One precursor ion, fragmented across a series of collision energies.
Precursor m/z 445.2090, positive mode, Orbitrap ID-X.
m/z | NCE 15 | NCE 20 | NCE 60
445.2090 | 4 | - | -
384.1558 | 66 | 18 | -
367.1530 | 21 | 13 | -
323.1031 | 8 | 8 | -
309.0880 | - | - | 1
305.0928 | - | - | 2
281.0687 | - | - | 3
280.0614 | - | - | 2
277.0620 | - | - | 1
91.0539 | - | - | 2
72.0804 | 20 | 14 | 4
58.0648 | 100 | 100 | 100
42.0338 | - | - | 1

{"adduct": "[M+H]+", "formula": "C22H28N4O6", "smiles": "c12c(NCC[N+](C)(C)[O-])ccc(NCC[N+](C)(C)[O-])c1C(=O)c1c(O)ccc(O)c1C2=O", "name": "Banoxantrone"}
